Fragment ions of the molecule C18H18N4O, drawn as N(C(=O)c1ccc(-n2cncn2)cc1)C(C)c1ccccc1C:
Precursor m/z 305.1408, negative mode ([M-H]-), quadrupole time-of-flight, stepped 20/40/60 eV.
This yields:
{68.0260 13 = C2H2N3-; 117.0455 4; 143.0486 8 = C10H7O-; 144.0569 78 = C8H6N3-; 187.0623 24 = C9H7N4O-; 262.0975 3 = C16H12N3O-; 305.1409 100 = C18H17N4O-}
